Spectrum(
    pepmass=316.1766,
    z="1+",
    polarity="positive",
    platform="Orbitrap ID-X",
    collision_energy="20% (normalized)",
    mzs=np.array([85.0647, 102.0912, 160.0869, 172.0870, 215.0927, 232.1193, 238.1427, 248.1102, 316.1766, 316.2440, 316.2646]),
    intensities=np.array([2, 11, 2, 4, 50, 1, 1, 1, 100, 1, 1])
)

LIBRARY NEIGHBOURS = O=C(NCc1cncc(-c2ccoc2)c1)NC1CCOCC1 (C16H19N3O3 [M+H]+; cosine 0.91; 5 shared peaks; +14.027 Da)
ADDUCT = [M+H]+
FORMULA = C16H21N5O2
FRAGMENTS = 215.0927 C11H11N4O+; 172.0870 C10H10N3+; 102.0912 C5H12NO+
SMILES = Cn1nccc1-c1ccc(CNC(=O)NC2CCOCC2)cn1
